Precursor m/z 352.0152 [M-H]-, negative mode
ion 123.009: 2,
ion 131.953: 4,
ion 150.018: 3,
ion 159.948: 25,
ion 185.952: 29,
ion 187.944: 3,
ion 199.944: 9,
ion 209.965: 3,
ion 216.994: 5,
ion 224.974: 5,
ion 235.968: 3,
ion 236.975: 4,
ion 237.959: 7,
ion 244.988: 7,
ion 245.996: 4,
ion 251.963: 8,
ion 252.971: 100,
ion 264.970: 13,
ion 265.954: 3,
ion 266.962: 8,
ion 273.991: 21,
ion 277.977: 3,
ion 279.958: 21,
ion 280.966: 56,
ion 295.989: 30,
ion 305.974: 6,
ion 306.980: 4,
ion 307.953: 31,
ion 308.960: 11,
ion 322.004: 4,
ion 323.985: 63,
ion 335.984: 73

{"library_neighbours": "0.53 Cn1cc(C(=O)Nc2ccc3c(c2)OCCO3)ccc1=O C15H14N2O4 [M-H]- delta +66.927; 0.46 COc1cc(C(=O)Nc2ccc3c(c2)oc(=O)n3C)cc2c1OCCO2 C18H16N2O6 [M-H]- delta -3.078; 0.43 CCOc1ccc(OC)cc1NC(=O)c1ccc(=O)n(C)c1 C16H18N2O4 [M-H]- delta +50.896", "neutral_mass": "353.0222", "formula": "C16H13Cl2NO4", "smiles": "COc1c(Cl)cc(C(=O)Nc2ccc3c(c2)OCCO3)cc1Cl", "instrument": "Bruker timsTOF Pro 2", "collision_energy": "40 eV", "ccs": "183.2"}
